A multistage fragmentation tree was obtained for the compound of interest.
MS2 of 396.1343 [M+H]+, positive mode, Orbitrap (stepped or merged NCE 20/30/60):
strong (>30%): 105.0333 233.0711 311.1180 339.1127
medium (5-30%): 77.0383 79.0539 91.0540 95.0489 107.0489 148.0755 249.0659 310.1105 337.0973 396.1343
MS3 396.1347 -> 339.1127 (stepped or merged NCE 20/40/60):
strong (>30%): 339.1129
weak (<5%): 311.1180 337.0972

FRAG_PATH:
C24H18N3O3+ -(C2H3NO)-> C22H15N2O2+
Formula:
C24H17N3O3
Compound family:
Organoheterocyclic compounds > Pyrimidodiazepines
Name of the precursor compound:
(2S,3S)-6'-methyl-3-phenylspiro[oxirane-2,7'-quinazolino[3,2-a][1,4]benzodiazepine]-5',13'-dione
Elucidated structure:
CN1C(=O)c2ccccc2-n2c(nc3ccccc3c2=O)C12OC2c1ccccc1
